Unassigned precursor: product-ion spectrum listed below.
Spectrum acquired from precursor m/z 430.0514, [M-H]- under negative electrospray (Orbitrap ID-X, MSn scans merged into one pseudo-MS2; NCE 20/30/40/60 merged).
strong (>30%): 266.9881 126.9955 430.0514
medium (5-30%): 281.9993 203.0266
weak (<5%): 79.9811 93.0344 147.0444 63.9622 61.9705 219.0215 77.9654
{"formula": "C21H18ClNO5S", "smiles": "O=C(O)C(Cc1ccccc1)NS(=O)(=O)c1ccc(Oc2ccccc2Cl)cc1"}
